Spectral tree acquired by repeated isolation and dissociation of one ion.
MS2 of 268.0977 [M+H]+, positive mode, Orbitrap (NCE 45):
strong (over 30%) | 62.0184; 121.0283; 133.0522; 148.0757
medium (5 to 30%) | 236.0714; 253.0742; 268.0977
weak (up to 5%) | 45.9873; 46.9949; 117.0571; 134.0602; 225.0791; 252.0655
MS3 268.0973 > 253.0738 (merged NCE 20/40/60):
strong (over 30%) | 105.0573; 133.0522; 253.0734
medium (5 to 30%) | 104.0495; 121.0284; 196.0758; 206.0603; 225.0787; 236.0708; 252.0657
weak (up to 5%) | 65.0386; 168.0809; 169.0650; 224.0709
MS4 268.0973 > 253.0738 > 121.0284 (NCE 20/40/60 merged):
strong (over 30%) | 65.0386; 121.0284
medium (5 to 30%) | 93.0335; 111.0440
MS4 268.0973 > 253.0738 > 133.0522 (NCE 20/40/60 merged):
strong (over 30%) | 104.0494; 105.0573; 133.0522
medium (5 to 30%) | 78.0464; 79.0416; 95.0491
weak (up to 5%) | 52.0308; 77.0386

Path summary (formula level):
C16H14NO3+ -(CH3)-> C15H11NO3+
- What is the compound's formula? C16H13NO3
- SMILES: COc1cccc(-c2cc(=O)c3ccccc3o2)c1N
- Compound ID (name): 2-(2-amino-3-methoxyphenyl)-4H-1-benzopyran-4-one
- Reported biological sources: Pestalotiopsis neglecta
